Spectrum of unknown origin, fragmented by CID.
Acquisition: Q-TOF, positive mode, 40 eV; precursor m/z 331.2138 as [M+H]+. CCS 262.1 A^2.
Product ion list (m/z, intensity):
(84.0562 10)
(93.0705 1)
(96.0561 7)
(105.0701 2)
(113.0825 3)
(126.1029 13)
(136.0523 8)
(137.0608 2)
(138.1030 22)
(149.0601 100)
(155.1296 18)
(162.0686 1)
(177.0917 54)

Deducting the [M+H]+ adduct from the precursor gives 331.2138 - 1.0073 = 330.2065 Da.
Tolerance 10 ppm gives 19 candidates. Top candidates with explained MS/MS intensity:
C11H26N10S +0.8 ppm, 100%
C18H26N4O2 +2.9 ppm, 100%
C13H27ClN8 +5.5 ppm, 100%
C11H23FN10O +7.5 ppm, 99%
C18H26N4O2 and C11H26N10S tie on the fragments. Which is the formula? C18H26N4O2 (+2.9 ppm, RDBE 8).
The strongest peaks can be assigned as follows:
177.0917 C11H13O2+, loss of C7H14N4
155.1296 C7H15N4+, loss of C11H12O2
149.0601 C9H9O2+, loss of C9H18N4
138.1030 C7H12N3+, loss of C11H15NO2
126.1029 C6H12N3+, loss of C12H15NO2
Structure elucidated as CCCn1c(C)nnc1CNC(CC)c1ccc2c(c1)OCCO2; its formula is C18H26N4O2.
